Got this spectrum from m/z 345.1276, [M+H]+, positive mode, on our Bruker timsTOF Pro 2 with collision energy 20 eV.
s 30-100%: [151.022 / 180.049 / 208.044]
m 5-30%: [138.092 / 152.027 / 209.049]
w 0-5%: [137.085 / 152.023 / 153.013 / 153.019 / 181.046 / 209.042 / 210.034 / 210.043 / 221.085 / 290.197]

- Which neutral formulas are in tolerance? C13H15F3N6O2 (-1.6 ppm), C18H20N2O3S (+2.5 ppm), C13H27Cl2N2O2P (+4.7 ppm), C14H24F3O2PS (+4.8 ppm), C13H24ClF2N2O2P (-8.4 ppm); 81 CHNOPSFCl formulas within 10 ppm
- MolecularFormula: C18H20N2O3S
- Note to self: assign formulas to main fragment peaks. 208.044 C10H10NO2S+, 180.049 C9H10NOS+, 151.022 C8H7OS+
- What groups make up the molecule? amide; methoxy; benzene ring; thiophene
- Structure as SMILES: COc1ccc(C)cc1NC(=O)CNC(=O)c1cc2c(s1)CCC2
- Proposed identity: 2-({4H,5H,6H-cyclopenta[b]thiophen-2-yl}formamido)-N-(2-methoxy-5-methylphenyl)acetamide
